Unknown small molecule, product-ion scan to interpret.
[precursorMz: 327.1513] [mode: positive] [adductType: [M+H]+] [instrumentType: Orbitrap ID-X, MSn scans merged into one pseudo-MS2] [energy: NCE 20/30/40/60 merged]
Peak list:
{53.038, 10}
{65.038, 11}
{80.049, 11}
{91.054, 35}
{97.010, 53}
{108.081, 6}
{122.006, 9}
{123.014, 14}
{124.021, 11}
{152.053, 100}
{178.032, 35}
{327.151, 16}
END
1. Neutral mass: 326.1453
2. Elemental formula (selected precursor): C19H23N2OS+
3. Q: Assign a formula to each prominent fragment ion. 178.032 C9H8NOS+; 152.053 C8H10NS+; 124.021 C6H6NS+; 123.014 C6H5NS+; 122.006 C6H4NS+; 91.054 C7H7+; 80.049 C5H6N+; 53.038 C4H5+
4. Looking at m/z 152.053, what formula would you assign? C8H10NS+
5. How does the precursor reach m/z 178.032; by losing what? C10H15N
6. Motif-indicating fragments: 91.054 = benzyl/tropylium
7. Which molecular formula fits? C19H22N2OS
8. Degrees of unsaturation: 10
9. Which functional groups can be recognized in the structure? amide, benzene ring, thiophene
10. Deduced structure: CCn1c(C(=O)NC(C)CCc2ccccc2)cc2sccc21
11. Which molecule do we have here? 4-ETHYL-N-(4-PHENYLBUTAN-2-YL)-4H-THIENO[3,2-B]PYRROLE-5-CARBOXAMIDE
